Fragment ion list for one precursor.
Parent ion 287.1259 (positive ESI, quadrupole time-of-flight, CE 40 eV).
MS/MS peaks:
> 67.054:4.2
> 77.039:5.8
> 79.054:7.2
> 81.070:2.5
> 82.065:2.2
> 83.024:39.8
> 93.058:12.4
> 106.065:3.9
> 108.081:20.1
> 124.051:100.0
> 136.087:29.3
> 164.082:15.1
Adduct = [M+H]+
Fragments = 136.087 C7H10N3+; 124.051 C5H6N3O+; 83.024 C3H3N2O+
Formula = C13H14N6O2
Smiles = Cc1nc(-c2noc(C3CCc4nnn(C)c4C3)n2)co1
Name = 1-methyl-6-[3-(2-methyl-1,3-oxazol-4-yl)-1,2,4-oxadiazol-5-yl]-4,5,6,7-tetrahydro-1H-1,2,3-benzotriazole
